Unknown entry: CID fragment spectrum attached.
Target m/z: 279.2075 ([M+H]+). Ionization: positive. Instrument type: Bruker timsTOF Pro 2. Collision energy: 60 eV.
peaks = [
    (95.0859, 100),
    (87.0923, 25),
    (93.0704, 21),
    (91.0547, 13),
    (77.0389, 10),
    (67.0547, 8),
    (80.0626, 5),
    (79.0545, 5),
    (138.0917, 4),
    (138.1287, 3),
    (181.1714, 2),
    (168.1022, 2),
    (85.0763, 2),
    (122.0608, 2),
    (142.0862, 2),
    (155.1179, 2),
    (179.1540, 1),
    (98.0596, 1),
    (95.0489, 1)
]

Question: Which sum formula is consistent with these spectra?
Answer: C16H26N2O2
Question: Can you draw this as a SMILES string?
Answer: C1(C(=O)N2CCN(C3CC4CCC3C4)CC2)CCOC1
